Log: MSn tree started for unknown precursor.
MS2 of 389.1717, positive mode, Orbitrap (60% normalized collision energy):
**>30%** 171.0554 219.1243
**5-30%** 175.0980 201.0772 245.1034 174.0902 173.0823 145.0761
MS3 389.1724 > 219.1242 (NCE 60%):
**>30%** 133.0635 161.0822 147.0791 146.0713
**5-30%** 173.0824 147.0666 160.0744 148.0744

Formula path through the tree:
C21H21N6O2+ -(C10H6N2O)-> C11H15N4O+
Question: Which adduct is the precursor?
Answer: [M+H]+
Question: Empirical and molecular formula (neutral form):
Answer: C21H20N6O2
Question: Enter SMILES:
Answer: O=C(Nc1ccc2nc(N3CCOCC3)[nH]c2c1)c1cn[nH]c1-c1ccccc1
